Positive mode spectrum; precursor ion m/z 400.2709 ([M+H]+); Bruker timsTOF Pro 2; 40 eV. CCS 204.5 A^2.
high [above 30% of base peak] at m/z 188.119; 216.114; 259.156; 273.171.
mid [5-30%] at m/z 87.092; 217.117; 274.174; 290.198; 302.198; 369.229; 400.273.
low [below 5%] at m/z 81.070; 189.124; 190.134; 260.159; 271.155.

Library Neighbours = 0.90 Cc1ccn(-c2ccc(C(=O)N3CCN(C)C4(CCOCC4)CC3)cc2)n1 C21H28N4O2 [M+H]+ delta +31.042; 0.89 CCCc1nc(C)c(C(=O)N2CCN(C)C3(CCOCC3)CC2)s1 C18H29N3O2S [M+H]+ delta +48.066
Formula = C22H33N5O2
Groups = amide; tertiary amine; pyridine; pyrazole
Smiles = Cc1nc2c(c(C)nn2C)c(C)c1CC(=O)N1CCN(C)C2(CCOCC2)CC1
